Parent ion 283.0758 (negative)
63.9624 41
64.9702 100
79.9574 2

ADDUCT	[M-H]-
NEUTRAL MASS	284.0831
FORMULA	C12H16N2O4S
FRAGMENTS	64.9702 HO2S-, 63.9624 O2S-
GROUPS	carboxylic acid, sulfonamide, benzene ring
SMILES	CC(NS(=O)(=O)N1CCc2ccccc2C1)C(=O)O
INSTRUMENT	Orbitrap ID-X
COLLISION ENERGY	NCE 60%
